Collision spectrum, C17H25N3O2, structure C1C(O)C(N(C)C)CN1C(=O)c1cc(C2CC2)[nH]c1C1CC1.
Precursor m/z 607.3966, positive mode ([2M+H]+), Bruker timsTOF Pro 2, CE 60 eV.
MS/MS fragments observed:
132.076   4, 146.093   7, 146.099   40, 174.091   100 = C11H12NO+
